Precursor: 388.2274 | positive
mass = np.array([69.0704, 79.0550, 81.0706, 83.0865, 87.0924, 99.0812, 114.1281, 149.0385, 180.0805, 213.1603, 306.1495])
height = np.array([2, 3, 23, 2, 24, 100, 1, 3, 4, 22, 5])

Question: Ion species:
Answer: [M+H]+
Question: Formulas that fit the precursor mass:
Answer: C18H31ClFN5O (0.0 ppm), C18H33N3O4S (+2.4 ppm), C14H33N3O9 (-4.0 ppm), C16H36ClFN3O2P (-4.3 ppm), C11H30FN9O3S (+6.4 ppm); 54 CHNOPSFCl formulas within 10 ppm
Question: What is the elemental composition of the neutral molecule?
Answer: C18H33N3O4S
Question: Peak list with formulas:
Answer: 306.1495 C12H24N3O4S+; 213.1603 C11H21N2O2+; 99.0812 C6H11O+; 87.0924 C4H11N2+; 81.0706 C6H9+; 79.0550 C6H7+
Question: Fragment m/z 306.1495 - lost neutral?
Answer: C6H10
Question: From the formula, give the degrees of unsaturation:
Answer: 4
Question: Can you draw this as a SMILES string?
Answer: O=S(=O)(N1CCN(C(=O)C2CC(C)CCO2)CC1)N(C)C1CCCCC1
Question: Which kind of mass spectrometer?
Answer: Bruker timsTOF Pro 2
Question: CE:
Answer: 40 eV
Question: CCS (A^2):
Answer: 196.3
